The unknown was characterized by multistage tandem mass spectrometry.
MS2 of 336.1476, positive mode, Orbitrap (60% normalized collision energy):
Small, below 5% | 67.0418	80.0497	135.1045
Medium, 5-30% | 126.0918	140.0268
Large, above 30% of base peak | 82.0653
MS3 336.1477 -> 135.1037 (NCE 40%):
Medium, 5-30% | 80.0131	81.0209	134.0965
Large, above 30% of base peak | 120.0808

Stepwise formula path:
C17H23ClN3O2+ -(C8H10ClN2O2)-> C9H13N+
Question: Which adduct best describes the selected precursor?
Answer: [M+H]+
Question: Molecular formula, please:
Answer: C17H22ClN3O2
Question: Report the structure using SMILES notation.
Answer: O=C(CCC1CCNC1)NC1CCN(c2cccc(Cl)c2)C1=O
